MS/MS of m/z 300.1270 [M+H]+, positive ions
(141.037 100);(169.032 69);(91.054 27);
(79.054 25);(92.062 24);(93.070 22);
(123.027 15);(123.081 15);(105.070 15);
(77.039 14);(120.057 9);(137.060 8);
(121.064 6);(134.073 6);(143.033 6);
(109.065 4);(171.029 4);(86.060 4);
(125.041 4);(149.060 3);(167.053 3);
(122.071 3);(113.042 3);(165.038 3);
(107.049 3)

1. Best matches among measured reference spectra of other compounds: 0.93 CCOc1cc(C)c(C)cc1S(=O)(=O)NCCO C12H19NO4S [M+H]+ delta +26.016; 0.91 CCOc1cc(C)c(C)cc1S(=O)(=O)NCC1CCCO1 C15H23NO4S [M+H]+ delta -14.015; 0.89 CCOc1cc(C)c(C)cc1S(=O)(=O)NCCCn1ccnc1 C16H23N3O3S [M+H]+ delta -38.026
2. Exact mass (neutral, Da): 299.1191
3. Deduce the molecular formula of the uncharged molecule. C14H21NO4S
4. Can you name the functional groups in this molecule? sulfonamide, benzene ring, morpholine
5. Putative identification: 4-(2-ethoxy-4,5-dimethylbenzenesulfonyl)morpholine
6. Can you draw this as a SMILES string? CCOc1cc(C)c(C)cc1S(=O)(=O)N1CCOCC1
7. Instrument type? Bruker timsTOF Pro 2
8. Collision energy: 40 eV
9. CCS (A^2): 163.2
